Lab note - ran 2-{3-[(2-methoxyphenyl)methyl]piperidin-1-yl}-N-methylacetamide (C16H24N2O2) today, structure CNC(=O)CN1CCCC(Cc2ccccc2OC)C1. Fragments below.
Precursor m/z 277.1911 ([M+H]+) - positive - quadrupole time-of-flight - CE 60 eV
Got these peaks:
77.039:52[C6H5+] 82.066:30[C5H8N+] 84.081:32[C5H10N+] 91.055:999[C7H7+] 93.070:51[C7H9+] 96.081:46[C6H10N+] 103.055:29[C8H7+] 105.070:27[C8H9+] 107.050:27[C7H7O+] 115.055:49[C9H7+] 117.070:24[C9H9+] 121.065:130[C8H9O+] 128.063:25[C10H8+] 131.049:35[C9H7O+] 145.065:27[C10H9O+] 147.080:23[C10H11O+]
